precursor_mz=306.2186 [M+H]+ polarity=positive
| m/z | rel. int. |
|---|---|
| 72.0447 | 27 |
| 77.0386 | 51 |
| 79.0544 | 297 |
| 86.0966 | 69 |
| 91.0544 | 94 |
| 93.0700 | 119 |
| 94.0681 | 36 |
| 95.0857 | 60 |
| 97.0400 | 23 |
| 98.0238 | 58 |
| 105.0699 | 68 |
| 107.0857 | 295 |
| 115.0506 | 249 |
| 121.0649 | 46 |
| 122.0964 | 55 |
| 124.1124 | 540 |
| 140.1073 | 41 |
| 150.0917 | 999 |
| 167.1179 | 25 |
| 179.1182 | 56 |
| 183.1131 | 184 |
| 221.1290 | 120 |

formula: C17H27N3O2
fragments: 150.0917 C9H12NO+, 124.1124 C8H14N+, 79.0544 C6H7+
smiles: O=C(CCNC(=O)N1CC2CC=CCC2C1)NC1CCCC1
name: 3-[(2,3,3a,4,7,7a-hexahydro-1H-isoindole-2-carbonyl)amino]-N-cyclopentylpropanamide
instrument: Bruker timsTOF Pro 2
collision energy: 40 eV
ccs: 183.1
